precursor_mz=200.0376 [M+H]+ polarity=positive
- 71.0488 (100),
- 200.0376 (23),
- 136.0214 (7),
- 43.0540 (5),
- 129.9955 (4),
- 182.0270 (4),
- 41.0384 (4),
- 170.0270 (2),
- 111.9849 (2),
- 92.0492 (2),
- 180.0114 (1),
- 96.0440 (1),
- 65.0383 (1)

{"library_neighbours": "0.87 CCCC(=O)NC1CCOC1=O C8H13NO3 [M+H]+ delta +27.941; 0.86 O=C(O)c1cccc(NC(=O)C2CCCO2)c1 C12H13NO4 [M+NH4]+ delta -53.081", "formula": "C8H9NO3S", "fragments": "136.0214 C7H6NS+; 71.0488 C4H7O+; 43.0540 C3H7+", "smiles": "O=C(O)c1csc(C2CCCO2)n1", "instrument": "Orbitrap ID-X", "collision_energy": "45% (normalized)"}
